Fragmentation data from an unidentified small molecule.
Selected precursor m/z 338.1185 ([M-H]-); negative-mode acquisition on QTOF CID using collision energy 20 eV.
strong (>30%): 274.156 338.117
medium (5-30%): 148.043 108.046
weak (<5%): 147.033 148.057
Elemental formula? C15H21N3O4S
Propose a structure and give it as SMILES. COc1ccc(C(=O)N2CC(S(=O)(=O)NC3CCCC3)C2)cn1
